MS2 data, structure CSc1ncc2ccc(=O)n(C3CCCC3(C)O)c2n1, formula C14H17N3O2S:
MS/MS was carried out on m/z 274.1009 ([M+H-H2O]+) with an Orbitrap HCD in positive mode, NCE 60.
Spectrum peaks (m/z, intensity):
<peak_list>
<ion mass="61.0103" intensity="10"/>
<ion mass="79.0538" intensity="16" ann="C6H7+"/>
<ion mass="81.0695" intensity="64" ann="C6H9+"/>
<ion mass="121.0392" intensity="17"/>
<ion mass="135.0551" intensity="6"/>
<ion mass="148.0503" intensity="5" ann="C7H6N3O+"/>
<ion mass="179.0148" intensity="8" ann="C7H5N3OS+"/>
<ion mass="194.0382" intensity="100" ann="C8H8N3OS+"/>
</peak_list>
